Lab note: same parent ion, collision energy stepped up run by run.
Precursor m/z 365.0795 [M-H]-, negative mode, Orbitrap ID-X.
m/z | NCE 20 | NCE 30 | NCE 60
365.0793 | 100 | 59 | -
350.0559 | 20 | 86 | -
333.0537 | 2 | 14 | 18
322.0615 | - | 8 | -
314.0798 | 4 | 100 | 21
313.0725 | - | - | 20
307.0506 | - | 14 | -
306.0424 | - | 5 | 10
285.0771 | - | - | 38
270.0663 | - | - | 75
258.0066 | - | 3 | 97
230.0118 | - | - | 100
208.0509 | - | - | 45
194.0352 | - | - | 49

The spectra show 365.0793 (C19H14ClN4O2-) as the strongest signal at low energy, with 230.0118 (C11H5ClN3O-) taking its place at high energy.
Empirical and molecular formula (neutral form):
C19H15ClN4O2
2D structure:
COc1c(Cl)cc2c([nH]c3cnccc32)c1NC(=O)c1cccnc1C
